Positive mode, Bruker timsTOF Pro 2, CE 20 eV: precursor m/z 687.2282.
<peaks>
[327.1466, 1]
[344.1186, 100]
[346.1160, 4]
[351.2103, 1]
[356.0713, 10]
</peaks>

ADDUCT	[2M+H]+
FORMULA	C16H17N5O2S
